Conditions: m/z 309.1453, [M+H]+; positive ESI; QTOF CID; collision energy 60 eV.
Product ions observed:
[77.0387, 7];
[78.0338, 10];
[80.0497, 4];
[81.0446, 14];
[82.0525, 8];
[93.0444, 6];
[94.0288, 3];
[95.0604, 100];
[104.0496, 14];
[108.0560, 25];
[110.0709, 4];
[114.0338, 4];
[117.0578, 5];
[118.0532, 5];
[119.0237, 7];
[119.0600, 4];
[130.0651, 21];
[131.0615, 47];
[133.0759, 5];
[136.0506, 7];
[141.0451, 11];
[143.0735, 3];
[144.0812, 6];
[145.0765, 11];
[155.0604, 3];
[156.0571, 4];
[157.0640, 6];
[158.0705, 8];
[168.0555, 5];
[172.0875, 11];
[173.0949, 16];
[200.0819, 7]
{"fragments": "172.0875 C10H10N3+; 158.0705 C9H8N3+; 141.0451 C9H5N2+; 108.0560 C5H6N3+; 95.0604 C5H7N2+; 82.0525 C4H6N2+; 81.0446 C4H5N2+; 78.0338 C5H4N+", "formula": "C16H16N6O", "smiles": "Cc1cc(C)n(-c2ccc(C(=O)Nc3ccc(N)nc3)cn2)n1", "name": "N-(6-aminopyridin-3-yl)-6-(3,5-dimethyl-1H-pyrazol-1-yl)pyridine-3-carboxamide"}
